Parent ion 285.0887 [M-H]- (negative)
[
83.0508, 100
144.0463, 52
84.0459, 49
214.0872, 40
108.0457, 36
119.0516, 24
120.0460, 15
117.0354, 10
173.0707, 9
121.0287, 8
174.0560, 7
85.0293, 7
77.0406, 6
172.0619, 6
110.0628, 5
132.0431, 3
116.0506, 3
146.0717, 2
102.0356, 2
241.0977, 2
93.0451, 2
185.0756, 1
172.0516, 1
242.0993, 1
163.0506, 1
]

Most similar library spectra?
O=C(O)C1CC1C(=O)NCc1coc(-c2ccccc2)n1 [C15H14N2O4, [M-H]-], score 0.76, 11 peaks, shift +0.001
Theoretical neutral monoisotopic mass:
286.0954
Best-fit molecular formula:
C15H14N2O4
Peak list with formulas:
144.0463 C9H6NO-; 108.0457 C6H6NO-; 85.0293 C4H5O2-; 84.0459 C4H6NO-; 83.0508 C5H7O-
Substructures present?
carboxylic acid; amide; benzene ring
Identify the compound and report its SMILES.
C(=O)(NCc1coc(-c2ccccc2)n1)C1(C(=O)O)CC1
Instrument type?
Bruker timsTOF Pro 2
Energy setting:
40 eV
Collision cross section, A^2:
174.6
